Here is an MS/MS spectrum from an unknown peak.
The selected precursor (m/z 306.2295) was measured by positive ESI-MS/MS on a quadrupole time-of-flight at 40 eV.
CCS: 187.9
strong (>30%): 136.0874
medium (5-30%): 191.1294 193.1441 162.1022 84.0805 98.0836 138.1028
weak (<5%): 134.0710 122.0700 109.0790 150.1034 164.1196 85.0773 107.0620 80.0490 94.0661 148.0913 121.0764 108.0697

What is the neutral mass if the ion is [M+H]+? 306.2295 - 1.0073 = 305.2222 Da.
7 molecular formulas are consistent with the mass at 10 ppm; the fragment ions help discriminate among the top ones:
C13H28FN5O2 -1.6 ppm, 13%
C16H27N5O +2.2 ppm, 98%
C14H32N3O2P -3.2 ppm, 20%
C15H32ClN3O -3.8 ppm, 18%
C15H31NO5 +6.6 ppm, 19%
Fragments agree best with C16H27N5O, which has 6 rings plus double bonds and a +2.2 ppm error.
Explained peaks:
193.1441 C10H17N4+, loss of C6H11NO
191.1294 C10H15N4+, loss of C6H13NO
162.1022 C9H12N3+, loss of C7H16N2O
136.0874 C7H10N3+, loss of C9H18N2O
134.0710 C7H8N3+, loss of C9H20N2O
98.0836 C5H10N2+, loss of C11H18N3O
84.0805 C5H10N+, loss of C11H18N4O
Likely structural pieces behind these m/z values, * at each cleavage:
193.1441 *Cc1cnc(N2CCN(C)CC2)nc1
191.1294 *Cc1cnc(N2CCN(C)CC2)nc1
98.0836 *N1CCN(C)CC1
84.0805 *CCN(C)CC*
ID: C1CN(C)CCN1c1ncc(CNC2CCC(O)CC2)cn1  FORMULA: C16H27N5O
